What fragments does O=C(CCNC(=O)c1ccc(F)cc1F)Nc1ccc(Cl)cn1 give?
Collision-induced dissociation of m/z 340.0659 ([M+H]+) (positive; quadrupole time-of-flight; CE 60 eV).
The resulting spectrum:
111.9953 137; 113.0202 176; 129.0219 104; 141.0152 1000; 165.0218 26.
Collision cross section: 174.5
